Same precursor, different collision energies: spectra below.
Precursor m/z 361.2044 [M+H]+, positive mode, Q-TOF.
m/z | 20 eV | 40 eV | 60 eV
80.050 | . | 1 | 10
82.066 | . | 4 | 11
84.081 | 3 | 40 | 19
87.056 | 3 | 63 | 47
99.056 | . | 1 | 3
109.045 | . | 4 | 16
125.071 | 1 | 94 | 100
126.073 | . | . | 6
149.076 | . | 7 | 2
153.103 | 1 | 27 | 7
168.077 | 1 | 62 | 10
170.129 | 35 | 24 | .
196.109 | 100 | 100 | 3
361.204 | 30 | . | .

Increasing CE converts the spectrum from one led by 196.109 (C9H14N3O2+) to one led by 125.071 (C6H9N2O+).
Q: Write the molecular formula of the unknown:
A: C19H25FN4O2
Q: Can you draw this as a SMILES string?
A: O=C(NC1CC(c2ccccc2F)C1)N1CCC(N2CCNC2=O)CC1
